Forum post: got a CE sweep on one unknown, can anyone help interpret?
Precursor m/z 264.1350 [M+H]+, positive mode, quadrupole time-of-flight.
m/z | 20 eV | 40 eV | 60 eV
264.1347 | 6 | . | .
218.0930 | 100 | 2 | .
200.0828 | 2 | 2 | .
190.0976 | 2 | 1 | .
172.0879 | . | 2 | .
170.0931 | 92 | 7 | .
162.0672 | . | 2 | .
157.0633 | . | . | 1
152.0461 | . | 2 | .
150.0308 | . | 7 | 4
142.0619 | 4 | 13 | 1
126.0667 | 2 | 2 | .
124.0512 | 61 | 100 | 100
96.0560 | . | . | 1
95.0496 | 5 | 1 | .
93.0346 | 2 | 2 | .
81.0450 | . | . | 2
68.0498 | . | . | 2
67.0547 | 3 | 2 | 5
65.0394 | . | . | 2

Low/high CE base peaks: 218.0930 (C11H12N3O2+) / 124.0512 (C5H6N3O+).
- Which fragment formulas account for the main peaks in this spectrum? 218.0930 C11H12N3O2+; 170.0931 C7H12N3O2+; 142.0619 C5H8N3O2+; 124.0512 C5H6N3O+
- Anyone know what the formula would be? C13H17N3O3
- Structure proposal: CCOC(=O)c1cn(C)nc1NC(=O)C1CC=CC1
